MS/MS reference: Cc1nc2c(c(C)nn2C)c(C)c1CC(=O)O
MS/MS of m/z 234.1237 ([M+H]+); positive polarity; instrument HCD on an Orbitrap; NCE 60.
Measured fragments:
high, 30-100%: 146.0962 174.1024 [C10H12N3+] 188.1180 [C11H14N3+] 189.1258 [C11H15N3+]. mid, 5-30%: 131.0727 133.0758 160.0866 [C9H10N3+] 175.1102 [C10H13N3+].
